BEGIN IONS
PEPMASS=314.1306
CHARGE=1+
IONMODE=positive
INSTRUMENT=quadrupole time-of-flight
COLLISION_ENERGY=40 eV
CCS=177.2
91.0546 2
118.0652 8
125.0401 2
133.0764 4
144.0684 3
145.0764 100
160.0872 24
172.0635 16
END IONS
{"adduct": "[M+H]+", "fragments": "172.0635 C10H8N2O+, 160.0872 C9H10N3+, 145.0764 C9H9N2+", "formula": "C17H16FN3O2", "groups": "amide, benzene ring, imidazole, aryl fluoride", "smiles": "Cc1ccc2[nH]c(CNC(=O)COc3ccccc3F)nc2c1"}
